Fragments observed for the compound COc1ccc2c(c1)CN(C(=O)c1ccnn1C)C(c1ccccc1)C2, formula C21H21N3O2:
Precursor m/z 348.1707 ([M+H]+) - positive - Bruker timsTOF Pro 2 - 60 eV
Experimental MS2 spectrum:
208.088	210
207.081	164
192.093	190
191.086	270
190.078	97
179.085	144
178.078	119
165.070	418
145.065	270
132.045	192
130.042	130
121.065	196
115.055	999
109.040	318
102.047	109
91.055	361
